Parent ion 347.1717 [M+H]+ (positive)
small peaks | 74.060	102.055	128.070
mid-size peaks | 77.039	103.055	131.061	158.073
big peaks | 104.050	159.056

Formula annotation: C17H22N4O4. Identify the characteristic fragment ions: 77.039 = phenyl. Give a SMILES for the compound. Cc1ccc2[nH]nc(C(=O)N3CCOC(CN(C)CC(=O)O)C3)c2c1. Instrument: Bruker timsTOF Pro 2. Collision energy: 60 eV. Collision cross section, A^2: 179.9.
